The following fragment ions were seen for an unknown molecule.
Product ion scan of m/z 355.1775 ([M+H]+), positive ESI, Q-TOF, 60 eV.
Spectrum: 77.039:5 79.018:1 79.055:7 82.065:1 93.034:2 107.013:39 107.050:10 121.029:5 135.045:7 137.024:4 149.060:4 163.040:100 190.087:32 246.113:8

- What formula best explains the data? C19H22N4O3
- Write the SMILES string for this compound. O=C(c1cccc2c1OCCO2)N1CCCC1Cn1cc(C2CC2)nn1
